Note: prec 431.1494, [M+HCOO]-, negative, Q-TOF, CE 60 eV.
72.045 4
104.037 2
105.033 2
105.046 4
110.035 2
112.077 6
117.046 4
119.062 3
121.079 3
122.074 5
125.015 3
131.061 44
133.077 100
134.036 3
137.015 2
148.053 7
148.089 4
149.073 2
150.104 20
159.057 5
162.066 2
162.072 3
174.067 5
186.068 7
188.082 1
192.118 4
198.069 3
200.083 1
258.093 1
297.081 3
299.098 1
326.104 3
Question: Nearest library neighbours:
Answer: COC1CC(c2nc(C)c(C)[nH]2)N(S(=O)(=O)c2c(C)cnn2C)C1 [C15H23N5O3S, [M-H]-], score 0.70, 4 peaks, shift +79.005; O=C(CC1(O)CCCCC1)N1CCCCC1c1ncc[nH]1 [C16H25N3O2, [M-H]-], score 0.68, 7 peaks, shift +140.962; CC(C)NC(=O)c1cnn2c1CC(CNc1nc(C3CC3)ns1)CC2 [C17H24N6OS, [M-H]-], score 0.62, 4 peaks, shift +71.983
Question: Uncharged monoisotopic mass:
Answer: 386.1510
Question: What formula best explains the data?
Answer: C20H23ClN4O2
Question: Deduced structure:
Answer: CC(=O)NCC1CCn2ncc(C(=O)NC3CC3c3ccc(Cl)cc3)c2C1
